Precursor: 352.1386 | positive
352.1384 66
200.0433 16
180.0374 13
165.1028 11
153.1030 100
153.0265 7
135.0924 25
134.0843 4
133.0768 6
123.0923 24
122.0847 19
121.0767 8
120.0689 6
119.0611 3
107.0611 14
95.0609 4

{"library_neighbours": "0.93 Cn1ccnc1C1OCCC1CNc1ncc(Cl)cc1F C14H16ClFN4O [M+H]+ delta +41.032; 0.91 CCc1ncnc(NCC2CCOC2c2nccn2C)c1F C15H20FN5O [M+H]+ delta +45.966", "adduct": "[M+H]+", "neutral_mass": "351.1307", "formula": "C16H16F3N5O", "precursor_ion": "C16H17F3N5O+", "smiles": "Cn1ccnc1C1OCCC1CNc1nc(C(F)(F)F)ccc1C#N", "instrument": "Bruker timsTOF Pro 2", "collision_energy": "stepped 20/40/60 eV", "ccs": "172.8"}
